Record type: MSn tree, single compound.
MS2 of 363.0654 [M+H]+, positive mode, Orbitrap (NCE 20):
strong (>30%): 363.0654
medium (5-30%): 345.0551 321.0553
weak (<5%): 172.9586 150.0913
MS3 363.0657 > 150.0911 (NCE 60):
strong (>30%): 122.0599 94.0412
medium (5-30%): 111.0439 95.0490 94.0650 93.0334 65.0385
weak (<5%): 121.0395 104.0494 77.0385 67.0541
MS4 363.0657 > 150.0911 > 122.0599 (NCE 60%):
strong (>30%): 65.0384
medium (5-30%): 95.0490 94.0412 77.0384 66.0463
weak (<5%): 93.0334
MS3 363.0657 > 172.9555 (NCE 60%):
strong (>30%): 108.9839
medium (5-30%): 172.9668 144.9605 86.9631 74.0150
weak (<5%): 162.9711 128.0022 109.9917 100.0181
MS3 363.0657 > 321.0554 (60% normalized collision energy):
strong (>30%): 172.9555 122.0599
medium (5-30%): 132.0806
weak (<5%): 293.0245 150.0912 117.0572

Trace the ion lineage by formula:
C18H17Cl2N2O2+ -(C11H14N2O)-> C7H3Cl2O+
C18H17Cl2N2O2+ -(C2H2O)-> C16H15Cl2N2O+
{"formula": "C18H16Cl2N2O2", "smiles": "CC(=O)N1CCCc2ccc(NC(=O)c3ccc(Cl)cc3Cl)cc21"}
